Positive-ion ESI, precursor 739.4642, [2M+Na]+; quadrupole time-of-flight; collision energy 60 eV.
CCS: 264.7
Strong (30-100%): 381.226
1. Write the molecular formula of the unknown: C20H30N4O2
2. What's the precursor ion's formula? C40H60N8NaO4+
3. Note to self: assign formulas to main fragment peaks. 381.226 C20H30N4NaO2+
4. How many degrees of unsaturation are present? 8
